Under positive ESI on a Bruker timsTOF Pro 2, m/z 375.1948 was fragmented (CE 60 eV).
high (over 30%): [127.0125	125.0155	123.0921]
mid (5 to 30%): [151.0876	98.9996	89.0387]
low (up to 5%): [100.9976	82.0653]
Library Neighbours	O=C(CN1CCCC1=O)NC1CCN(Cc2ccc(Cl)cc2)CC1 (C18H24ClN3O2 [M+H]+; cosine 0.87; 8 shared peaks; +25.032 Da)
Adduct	[M+H]+
Formula	C20H27ClN4O
Fragments	125.0155 C7H6Cl+; 123.0921 C7H11N2+; 89.0387 C7H5+
Smiles	c1(C)c(CC(=O)N2CCCN(Cc3ccc(Cl)cc3)CC2)c(C)nn1C
